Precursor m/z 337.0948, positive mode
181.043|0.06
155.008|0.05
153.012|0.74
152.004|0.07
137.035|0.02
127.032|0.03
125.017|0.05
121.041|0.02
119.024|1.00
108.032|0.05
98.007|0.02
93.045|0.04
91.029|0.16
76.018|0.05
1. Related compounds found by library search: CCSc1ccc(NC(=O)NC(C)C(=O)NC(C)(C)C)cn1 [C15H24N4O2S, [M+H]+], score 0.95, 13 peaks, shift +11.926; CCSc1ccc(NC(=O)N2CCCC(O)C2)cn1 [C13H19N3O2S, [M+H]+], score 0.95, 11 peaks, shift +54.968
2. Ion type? [M+H]+
3. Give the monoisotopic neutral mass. 336.0868
4. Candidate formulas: C14H19ClF2N2OS (+0.2 ppm), C12H15F3N4O2S (+2.2 ppm), C15H12N8S (-9.0 ppm); 99 CHNOPSFCl formulas within 10 ppm
5. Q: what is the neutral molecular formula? C12H15F3N4O2S
6. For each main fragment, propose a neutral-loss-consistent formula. 153.012 C6H5N2OS+, 119.024 C6H3N2O+, 91.029 C5H3N2+
7. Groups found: amide, urea, thioether, pyridine, trifluoromethyl
8. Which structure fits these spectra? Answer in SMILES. CCSc1ccc(NC(=O)NCC(=O)NCC(F)(F)F)cn1
9. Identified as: 2-({[6-(ethylsulfanyl)pyridin-3-yl]carbamoyl}amino)-N-(2,2,2-trifluoroethyl)acetamide
10. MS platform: Bruker timsTOF Pro 2
11. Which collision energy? 60 eV
12. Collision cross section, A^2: 180.4
